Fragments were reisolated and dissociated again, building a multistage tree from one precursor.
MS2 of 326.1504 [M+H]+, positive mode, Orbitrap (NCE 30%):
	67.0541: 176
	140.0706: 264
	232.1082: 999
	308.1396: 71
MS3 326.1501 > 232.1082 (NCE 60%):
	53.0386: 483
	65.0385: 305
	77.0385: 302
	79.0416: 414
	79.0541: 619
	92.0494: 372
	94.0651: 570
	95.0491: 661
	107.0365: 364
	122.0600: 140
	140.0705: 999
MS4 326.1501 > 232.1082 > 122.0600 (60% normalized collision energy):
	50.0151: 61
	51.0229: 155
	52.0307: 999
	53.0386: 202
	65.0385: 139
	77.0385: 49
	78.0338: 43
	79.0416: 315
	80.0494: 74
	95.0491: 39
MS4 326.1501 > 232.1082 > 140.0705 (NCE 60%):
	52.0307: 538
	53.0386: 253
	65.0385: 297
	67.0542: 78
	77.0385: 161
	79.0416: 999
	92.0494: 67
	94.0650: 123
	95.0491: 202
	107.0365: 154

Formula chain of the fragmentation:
C18H20N3O3+ -(C6H6O)-> C12H14N3O2+ -(C5H6N2O)-> C7H8NO+
1. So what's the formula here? C18H19N3O3
2. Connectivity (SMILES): C1(C(=O)Nc2cccn(Cc3cccc(OC)n3)c2=O)CC=CC1
